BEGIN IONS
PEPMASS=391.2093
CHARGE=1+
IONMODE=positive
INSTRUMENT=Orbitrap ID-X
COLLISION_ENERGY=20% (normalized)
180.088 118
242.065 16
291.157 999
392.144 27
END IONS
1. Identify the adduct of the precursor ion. [M+H]+
2. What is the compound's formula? C18H26N6O4
3. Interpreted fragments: 291.157 C13H19N6O2+, 180.088 C7H10N5O+
4. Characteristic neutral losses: C5H8O2 (a Boc group, as isobutene + CO2) to 291.157
5. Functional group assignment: amide; methoxy; carbamate; piperidine
6. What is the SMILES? COc1ccc2nnc(CNC(=O)C3CCCN(C(=O)OC(C)(C)C)C3)n2n1
